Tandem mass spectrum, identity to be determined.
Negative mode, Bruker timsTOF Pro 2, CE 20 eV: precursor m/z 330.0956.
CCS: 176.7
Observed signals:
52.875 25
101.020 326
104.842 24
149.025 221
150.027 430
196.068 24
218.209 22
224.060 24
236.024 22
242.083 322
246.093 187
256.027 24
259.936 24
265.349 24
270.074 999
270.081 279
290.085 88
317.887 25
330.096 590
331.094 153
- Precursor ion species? [M-H]-
- Elemental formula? C15H16F3NO4
- Groups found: carboxylic acid, amide, furan, trifluoromethyl
- Name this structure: rac-(1R,5R,6S)-6-[2-methyl-4-(trifluoromethyl)furan-3-amido]bicyclo[3.2.0]heptane-3-carboxylic acid
- Suggested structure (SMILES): Cc1occ(C(F)(F)F)c1C(=O)NC1CC2CC(C(=O)O)CC21
